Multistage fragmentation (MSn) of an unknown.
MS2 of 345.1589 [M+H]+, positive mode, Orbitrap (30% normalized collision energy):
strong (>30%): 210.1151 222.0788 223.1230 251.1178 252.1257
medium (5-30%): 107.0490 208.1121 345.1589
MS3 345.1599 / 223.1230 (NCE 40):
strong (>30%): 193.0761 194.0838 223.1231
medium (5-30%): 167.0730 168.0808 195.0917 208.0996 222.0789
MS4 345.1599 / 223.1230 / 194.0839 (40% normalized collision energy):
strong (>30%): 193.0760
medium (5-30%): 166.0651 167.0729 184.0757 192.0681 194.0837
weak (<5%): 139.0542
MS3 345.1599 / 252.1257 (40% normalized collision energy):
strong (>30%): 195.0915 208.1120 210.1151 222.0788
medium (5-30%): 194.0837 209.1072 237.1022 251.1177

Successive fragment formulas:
C22H21N2O2+, minus C7H6O2 gives C15H15N2+, minus C2H5 gives C13H10N2+
C22H21N2O2+, minus C6H5O gives C16H16N2O+
Formula	C22H20N2O2
Smiles	CCn1c2ccccc2c2cc(NC(=O)COc3ccccc3)ccc21
Name	N-(9-ethyl-9H-carbazol-3-yl)-2-phenoxyacetamide
